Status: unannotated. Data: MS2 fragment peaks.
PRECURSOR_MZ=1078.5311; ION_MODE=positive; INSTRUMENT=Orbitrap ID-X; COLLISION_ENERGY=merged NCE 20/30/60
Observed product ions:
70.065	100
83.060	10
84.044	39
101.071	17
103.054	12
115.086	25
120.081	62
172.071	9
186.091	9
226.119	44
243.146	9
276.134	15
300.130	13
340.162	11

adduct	[M+H]+
precursor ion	C50H72N13O14+
formula	C50H71N13O14
groups	carboxylic acid, amide, primary amine, benzene ring, pyrrolidine
smiles	N(C(=O)C1CCCN1C(=O)C(CCC(N)=O)NC(=O)C(N)Cc1ccccc1)C(CCC(N)=O)C(=O)NC(CC(N)=O)C(=O)NCC(=O)NC(CCC(N)=O)C(=O)NC(Cc1ccccc1)C(=O)NC(C(=O)O)C(C)CC
name	Nucleoprotein (396-404)
